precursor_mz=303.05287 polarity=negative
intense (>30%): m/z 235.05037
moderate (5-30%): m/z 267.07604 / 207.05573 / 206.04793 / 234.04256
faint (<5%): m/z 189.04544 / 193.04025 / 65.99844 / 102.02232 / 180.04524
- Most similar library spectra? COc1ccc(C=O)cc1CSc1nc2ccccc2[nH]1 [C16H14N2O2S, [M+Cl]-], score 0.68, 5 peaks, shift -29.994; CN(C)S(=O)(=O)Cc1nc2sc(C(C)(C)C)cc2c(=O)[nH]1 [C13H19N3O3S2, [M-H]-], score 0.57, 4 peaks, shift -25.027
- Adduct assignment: [M+Cl]-
- Formula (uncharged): C15H12N2O3
- Molecule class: Isoquinolines and derivatives / Isoquinolones and derivatives
- Which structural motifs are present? ester, methoxy, benzene ring, pyridine
- SMILES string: COC(=O)c1[nH]c(=O)c2ccccc2c1-c1ccc[nH]1
- Which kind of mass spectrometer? Orbitrap ID-X, MSn scans merged into one pseudo-MS2
- CE: NCE 15/20/40/60 merged
